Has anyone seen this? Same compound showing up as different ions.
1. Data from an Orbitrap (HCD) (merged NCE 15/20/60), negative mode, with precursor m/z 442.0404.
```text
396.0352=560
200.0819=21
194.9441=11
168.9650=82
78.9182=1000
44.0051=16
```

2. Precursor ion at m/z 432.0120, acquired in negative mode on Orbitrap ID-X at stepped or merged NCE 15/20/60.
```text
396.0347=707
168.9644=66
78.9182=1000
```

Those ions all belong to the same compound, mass 397.0422 from 442.0404 as [M+HCOO]-; 397.0426 from 432.0120 as [M+Cl]-.
{"formula": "C19H16BrN3O2", "fragments": "from the [M+HCOO]- precursor, 396.0352 C19H15BrN3O2-; 168.9650 C7H6Br-; 78.9182 Br-", "smiles": "Cn1nc(-c2ccc(NC(=O)Cc3ccc(Br)cc3)cc2)ccc1=O"}
